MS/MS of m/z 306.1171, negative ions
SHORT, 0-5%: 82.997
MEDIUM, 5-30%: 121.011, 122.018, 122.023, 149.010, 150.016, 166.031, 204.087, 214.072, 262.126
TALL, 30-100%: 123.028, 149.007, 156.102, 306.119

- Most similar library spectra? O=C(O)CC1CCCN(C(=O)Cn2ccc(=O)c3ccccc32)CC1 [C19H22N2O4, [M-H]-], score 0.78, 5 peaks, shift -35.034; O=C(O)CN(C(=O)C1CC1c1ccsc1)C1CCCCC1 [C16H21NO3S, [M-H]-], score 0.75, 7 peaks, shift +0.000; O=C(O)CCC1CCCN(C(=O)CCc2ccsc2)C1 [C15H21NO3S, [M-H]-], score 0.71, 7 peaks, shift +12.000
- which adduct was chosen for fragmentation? [M-H]-
- Which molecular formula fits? C16H21NO3S
- Unsaturation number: 7
- Annotated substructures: carboxylic acid, amide, piperidine, thiophene
- Translate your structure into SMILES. O=C(O)CCC1CCN(C(=O)C2CC2c2ccsc2)CC1
- MS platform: Bruker timsTOF Pro 2
- Which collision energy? 40 eV
- CCS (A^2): 171.9
